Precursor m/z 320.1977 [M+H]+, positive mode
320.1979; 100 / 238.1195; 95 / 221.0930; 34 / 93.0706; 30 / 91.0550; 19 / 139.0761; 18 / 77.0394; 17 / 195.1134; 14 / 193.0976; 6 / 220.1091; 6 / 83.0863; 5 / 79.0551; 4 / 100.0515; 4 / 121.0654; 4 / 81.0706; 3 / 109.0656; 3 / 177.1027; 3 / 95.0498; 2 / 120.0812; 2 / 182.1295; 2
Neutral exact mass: 319.1896
Composition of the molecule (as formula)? C17H25N3O3
Major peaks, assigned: 238.1195 C11H16N3O3+, 221.0930 C11H13N2O3+, 93.0706 C7H9+, 91.0550 C7H7+, 77.0394 C6H5+
RDBE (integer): 7
Connectivity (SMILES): C1CCCC(NC(=O)Cc2noc(C3CC34CCOCC4)n2)C1
MS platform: Bruker timsTOF Pro 2
Energy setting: stepped 20/40/60 eV
Collision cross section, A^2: 187.5
